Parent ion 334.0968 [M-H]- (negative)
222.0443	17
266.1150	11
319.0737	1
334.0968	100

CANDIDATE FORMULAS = C16H18ClN3O3 (+1.2 ppm), C11H21ClF3N3OS (-1.5 ppm), C14H14FN5O4 (+3.3 ppm), C10H19ClN7O2P (+4.3 ppm); 34 CHNOPSFCl formulas within 5 ppm
FORMULA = C16H18ClN3O3
FRAGMENTS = 222.0443 C10H9ClN3O-
GROUPS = amide; methoxy; benzene ring; pyrazole; aryl chloride
SMILES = COc1ccc(Cl)cc1-c1cc(NC(=O)CC2CCOC2)n[nH]1
INSTRUMENT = Orbitrap ID-X
COLLISION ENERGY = NCE 20
